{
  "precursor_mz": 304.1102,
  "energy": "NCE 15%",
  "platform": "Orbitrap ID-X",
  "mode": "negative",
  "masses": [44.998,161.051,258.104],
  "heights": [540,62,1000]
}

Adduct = [M+HCOO]-
Formula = C14H14FN3O
Fragments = 258.104 C14H13FN3O-, 161.051 C9H6FN2-
Neutral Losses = CH2O2 (formic acid from the adduct) to 258.104
Rdbe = 9
Groups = amide; benzene ring; pyrazole; aryl fluoride
Smiles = O=C(NCC1CC1)c1cc(-c2ccn[nH]2)ccc1F
